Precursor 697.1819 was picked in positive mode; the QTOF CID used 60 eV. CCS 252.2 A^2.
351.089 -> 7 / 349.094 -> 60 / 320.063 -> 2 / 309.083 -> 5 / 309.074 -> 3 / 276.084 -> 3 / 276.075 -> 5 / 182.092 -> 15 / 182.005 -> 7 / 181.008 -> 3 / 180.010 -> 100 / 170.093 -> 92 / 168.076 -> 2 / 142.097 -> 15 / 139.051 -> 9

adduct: [2M+H]+
formula: C13H15F3N4O2S
fragments: 182.092 C8H12N3O2+; 170.093 C7H12N3O2+; 142.097 C6H12N3O+; 139.051 C6H7N2O2+
groups: lactam, tertiary amine, piperazine, thiazole, trifluoromethyl
smiles: Cc1nc(C(F)(F)F)c(CN2CCN3C(=O)C(=O)NCC3C2)s1
